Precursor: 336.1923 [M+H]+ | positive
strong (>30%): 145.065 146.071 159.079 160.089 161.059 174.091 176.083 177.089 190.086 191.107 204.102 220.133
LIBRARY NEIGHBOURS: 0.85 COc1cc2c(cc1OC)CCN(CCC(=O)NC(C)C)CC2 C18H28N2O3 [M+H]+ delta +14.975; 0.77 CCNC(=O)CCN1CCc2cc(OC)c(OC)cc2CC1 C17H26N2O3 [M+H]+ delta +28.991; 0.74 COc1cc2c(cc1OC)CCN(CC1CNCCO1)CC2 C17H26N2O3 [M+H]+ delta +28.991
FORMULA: C17H25N3O4
PRECURSOR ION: C17H26N3O4+
SMILES: CNC(=O)NC(=O)CCN1CCc2cc(OC)c(OC)cc2CC1
NAME: 1-[3-(7,8-dimethoxy-2,3,4,5-tetrahydro-1H-3-benzazepin-3-yl)propanoyl]-3-methylurea
INSTRUMENT: Bruker timsTOF Pro 2
COLLISION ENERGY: 60 eV
CCS: 183.8
